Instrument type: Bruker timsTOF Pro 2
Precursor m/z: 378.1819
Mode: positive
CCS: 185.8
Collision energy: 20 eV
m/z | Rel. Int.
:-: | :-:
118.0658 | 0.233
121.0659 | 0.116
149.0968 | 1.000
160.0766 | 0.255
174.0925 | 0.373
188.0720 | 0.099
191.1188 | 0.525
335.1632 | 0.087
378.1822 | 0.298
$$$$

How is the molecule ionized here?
[M+H]+
Neutral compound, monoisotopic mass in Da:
377.1739
Any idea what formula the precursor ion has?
C22H24N3O3+
Interpreted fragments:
191.1188 C11H15N2O+, 160.0766 C10H10NO+, 149.0968 C10H13O+
What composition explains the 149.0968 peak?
C10H13O+
Proposed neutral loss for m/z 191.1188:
C11H9NO2
Formula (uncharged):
C22H23N3O3
Hydrogen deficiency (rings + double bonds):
13
Key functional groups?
amide, methoxy, benzene ring
What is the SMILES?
COc1ccccc1C(C)(C)c1noc(C2Cc3ccccc3N2C(C)=O)n1
Known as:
1-[(2S)-2-{3-[2-(2-methoxyphenyl)propan-2-yl]-1,2,4-oxadiazol-5-yl}-2,3-dihydro-1H-indol-1-yl]ethan-1-one
